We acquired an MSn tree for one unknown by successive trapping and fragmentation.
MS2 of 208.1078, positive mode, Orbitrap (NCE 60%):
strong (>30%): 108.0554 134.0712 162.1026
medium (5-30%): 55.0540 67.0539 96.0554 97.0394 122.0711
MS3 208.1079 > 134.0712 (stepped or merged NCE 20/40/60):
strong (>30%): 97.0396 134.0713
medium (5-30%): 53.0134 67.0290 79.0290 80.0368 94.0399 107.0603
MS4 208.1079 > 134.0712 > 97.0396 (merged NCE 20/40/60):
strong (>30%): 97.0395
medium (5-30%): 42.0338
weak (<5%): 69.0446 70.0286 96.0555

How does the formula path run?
C10H14N3O2+ -(C3H6O2)-> C7H8N3+
Question: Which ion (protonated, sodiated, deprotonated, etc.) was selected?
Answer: [M+H]+
Question: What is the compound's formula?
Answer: C10H13N3O2
Question: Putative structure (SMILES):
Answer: O=C(O)C1CCCN(c2ncccn2)C1
